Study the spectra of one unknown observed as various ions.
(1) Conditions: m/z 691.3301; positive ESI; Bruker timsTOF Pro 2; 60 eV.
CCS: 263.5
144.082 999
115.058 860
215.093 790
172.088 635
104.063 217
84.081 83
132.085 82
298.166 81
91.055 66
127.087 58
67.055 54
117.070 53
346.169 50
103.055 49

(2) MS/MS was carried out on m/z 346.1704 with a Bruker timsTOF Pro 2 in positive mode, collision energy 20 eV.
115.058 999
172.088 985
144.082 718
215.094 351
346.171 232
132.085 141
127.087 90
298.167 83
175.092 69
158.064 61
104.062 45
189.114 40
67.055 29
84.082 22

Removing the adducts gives 345.1614 from 691.3301 as [2M+H]+; 345.1631 from 346.1704 as [M+H]+.
Candidate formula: C17H23N5OS. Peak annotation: from the [2M+H]+ precursor, 215.093 C11H11N4O+, 172.088 C10H10N3+, 115.058 C6H11S+, 104.063 C8H8+, 84.081 C5H10N+. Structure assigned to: 3-{[1-(methylsulfanyl)cyclobutyl]methyl}-1-{1-[4-(1H-1,2,3-triazol-1-yl)phenyl]ethyl}urea. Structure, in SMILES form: CSC1(CNC(=O)NC(C)c2ccc(-n3ccnn3)cc2)CCC1.
